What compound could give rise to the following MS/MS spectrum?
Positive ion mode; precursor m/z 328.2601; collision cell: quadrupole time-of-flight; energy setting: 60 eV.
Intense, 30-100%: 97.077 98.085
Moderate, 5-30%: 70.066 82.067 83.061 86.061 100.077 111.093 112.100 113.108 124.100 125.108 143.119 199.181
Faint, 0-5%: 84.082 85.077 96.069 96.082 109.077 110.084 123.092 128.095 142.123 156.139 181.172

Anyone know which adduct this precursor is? [M+H]+
Major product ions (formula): 111.093 C6H11N2+; 98.085 C5H10N2+; 97.077 C5H9N2+
Which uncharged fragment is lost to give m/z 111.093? C11H23NO3
Determine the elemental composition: C17H33N3O3
How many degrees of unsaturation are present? 3
Connectivity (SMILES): CC(C)(C)C(O)CN1CCN(CC(=O)NC2CCOCC2)CC1
